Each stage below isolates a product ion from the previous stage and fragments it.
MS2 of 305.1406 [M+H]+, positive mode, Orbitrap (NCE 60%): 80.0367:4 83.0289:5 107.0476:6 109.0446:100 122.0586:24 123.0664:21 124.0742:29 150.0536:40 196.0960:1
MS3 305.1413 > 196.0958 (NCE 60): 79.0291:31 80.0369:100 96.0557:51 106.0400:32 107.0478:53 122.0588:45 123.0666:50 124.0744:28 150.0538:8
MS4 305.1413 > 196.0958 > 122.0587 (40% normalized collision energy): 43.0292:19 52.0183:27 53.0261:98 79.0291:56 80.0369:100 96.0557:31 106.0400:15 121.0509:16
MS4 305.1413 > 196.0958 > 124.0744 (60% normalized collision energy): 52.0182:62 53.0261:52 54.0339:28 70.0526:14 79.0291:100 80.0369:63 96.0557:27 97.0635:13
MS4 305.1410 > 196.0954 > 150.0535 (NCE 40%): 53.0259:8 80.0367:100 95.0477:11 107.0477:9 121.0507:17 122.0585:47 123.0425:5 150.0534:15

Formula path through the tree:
C15H18FN4O2+ -(C7H6F)-> C8H12N4O2+ -(C3H6O2)-> C5H6N4+
C15H18FN4O2+ -(C7H6F)-> C8H12N4O2+ -(C3H4O2)-> C5H8N4+
C15H18FN4O2+ -(C7H6F)-> C8H12N4O2+ -(C2H6O)-> C6H6N4O+
Formula	C15H17FN4O2
Class	Benzylamines
Name	Flupirtine
Smiles	CCOC(=O)Nc1ccc(NCc2ccc(F)cc2)nc1N
